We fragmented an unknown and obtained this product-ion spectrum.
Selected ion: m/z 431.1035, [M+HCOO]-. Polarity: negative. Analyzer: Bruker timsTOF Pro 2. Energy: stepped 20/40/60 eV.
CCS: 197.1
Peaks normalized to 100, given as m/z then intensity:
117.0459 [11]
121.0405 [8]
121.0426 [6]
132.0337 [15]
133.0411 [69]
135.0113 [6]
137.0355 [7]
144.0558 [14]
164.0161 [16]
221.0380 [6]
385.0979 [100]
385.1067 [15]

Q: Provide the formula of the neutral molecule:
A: C18H18N4O4S
Q: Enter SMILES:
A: O=C(CN1C(=O)CSc2ccccc21)NCCNc1ccccc1[N+](=O)[O-]
